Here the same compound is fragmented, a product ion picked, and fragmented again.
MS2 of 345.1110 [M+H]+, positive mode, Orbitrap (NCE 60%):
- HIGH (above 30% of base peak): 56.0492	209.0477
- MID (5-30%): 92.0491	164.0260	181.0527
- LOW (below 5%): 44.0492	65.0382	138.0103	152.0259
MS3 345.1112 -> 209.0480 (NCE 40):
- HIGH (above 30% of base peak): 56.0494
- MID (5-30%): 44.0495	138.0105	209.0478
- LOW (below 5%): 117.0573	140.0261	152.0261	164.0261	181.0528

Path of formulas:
C17H18ClN4O2+ -(C7H8N2O)-> C10H10ClN2O+
- What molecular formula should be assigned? C17H17ClN4O2
- Tentative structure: O=C(CN1CCN(c2cccc(Cl)c2)C1=O)NCc1cccnc1
